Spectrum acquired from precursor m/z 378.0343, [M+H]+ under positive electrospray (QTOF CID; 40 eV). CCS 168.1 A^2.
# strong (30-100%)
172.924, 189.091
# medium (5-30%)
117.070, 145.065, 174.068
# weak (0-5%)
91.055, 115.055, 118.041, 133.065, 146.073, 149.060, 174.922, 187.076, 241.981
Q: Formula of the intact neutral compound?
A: C17H16BrNO4
Q: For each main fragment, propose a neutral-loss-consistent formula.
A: 189.091 C12H13O2+, 174.068 C11H10O2+, 172.924 C5H2BrO2+
Q: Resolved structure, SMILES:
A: O=C(c1occc1Br)N1CCCC1c1cccc2c1OCCO2
